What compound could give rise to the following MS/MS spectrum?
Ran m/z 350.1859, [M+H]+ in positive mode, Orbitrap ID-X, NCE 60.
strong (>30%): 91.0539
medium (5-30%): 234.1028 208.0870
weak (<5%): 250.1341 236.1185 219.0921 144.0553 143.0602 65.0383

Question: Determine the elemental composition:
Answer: C21H23N3O2
Question: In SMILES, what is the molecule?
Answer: c1cccc(CN(c2nc(C(=O)OCC)nc3ccccc23)C(C)C)c1
Question: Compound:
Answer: ethyl 4-[benzyl(propan-2-yl)amino]quinazoline-2-carboxylate
